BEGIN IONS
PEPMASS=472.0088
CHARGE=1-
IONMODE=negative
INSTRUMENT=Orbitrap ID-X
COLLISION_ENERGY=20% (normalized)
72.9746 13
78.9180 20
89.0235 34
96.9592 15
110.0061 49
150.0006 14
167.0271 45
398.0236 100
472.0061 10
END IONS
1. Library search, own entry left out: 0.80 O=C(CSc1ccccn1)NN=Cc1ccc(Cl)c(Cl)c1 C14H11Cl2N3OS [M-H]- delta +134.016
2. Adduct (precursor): [M-H]-
3. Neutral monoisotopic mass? 473.0157
4. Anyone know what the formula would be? C19H16BrN5O3S
5. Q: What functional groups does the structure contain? ester; amide; thioether; benzene ring; pyridine; pyrazole; aryl bromide
6. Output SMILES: O=C(Oc1cccc(C=NNC(=O)CSc2ccccn2)c1)c1c(Br)cnn1C
